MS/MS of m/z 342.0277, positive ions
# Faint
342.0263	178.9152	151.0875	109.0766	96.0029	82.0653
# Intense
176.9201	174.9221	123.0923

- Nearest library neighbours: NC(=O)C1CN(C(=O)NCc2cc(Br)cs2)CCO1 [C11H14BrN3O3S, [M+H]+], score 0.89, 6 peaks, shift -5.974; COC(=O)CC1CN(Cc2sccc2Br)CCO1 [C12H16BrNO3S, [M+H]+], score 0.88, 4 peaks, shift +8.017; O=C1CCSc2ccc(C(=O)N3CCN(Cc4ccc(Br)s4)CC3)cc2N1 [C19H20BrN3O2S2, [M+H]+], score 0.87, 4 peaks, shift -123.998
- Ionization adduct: [M+H]+
- Give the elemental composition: C13H16BrN3OS
- The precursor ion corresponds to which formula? C13H17BrN3OS+
- Exercise: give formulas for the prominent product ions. 174.9221 C5H4BrS+; 151.0875 C8H11N2O+; 123.0923 C7H11N2+; 96.0029 C5H4S+
- Predicted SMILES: Cc1nn(C)c(C)c1CC(=O)NCc1cc(Br)cs1
- Instrument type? Bruker timsTOF Pro 2
- Collision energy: 40 eV
- Collision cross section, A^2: 173.9
